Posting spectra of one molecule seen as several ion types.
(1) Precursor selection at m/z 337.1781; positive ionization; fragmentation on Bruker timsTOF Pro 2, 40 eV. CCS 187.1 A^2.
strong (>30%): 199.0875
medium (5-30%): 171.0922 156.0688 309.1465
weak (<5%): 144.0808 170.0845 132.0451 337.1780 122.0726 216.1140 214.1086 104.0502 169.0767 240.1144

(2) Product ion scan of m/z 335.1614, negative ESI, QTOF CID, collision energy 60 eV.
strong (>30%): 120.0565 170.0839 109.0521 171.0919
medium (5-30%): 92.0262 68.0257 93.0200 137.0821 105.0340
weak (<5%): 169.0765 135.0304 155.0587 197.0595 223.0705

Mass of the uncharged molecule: 336.1708 from 337.1781 as [M+H]+; 336.1687 from 335.1614 as [M-H]-.
{"formula": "C18H20N6O", "fragments": "from the [M+H]+ precursor, 309.1465 C16H17N6O+; 199.0875 C12H11N2O+; 171.0922 C11H11N2+; 170.0845 C11H10N2+; 156.0688 C10H8N2+", "smiles": "Cc1c(C(=O)NC2(c3nnc[nH]3)CCC2)ccc2cnc(C3CC3)n12"}
